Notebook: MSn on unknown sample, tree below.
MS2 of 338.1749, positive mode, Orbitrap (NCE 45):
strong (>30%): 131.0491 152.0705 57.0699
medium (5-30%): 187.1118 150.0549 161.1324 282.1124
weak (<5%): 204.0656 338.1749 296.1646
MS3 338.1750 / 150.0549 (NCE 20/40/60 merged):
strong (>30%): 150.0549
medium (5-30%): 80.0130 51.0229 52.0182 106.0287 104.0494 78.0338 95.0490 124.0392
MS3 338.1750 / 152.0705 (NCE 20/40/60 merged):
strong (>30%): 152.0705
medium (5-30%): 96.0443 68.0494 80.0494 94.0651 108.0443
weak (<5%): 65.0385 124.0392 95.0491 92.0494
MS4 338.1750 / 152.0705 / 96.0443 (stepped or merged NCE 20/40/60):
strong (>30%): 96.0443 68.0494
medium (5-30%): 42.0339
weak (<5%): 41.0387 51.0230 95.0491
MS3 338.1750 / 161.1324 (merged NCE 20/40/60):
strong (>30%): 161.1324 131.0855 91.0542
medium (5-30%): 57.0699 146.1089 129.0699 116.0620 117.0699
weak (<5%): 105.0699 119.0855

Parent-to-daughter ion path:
C21H24NO3+, minus C13H16O gives C8H8NO2+
C21H24NO3+, minus C13H14O gives C8H10NO2+, minus C3H4O gives C5H6NO+
C21H24NO3+, minus C9H7NO3 gives C12H17+
- Ionized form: [M+H]+
- What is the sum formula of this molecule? C21H23NO3
- Best-matching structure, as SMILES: CC(C)(C)c1ccc(C=CC(=O)Nc2ccc3c(c2)OCCO3)cc1
